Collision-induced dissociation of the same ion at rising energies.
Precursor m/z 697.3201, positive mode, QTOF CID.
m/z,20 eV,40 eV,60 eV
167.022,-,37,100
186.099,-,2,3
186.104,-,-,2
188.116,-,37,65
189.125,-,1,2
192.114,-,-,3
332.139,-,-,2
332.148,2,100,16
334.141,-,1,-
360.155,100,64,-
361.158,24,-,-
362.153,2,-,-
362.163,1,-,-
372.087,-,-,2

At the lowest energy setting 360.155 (C17H19N7NaO+) is the base peak; at the highest, 167.022 (C8H4N2NaO+) is.
Precursor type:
[2M+Na]+
Give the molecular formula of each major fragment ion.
360.155 C17H19N7NaO+, 188.116 C9H15N3Na+, 167.022 C8H4N2NaO+
Which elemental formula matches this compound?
C17H19N7O
Best-matching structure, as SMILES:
n1cn(-c2ccccc2C(=O)N2CCCC2Cn2cc(C)cn2)nn1
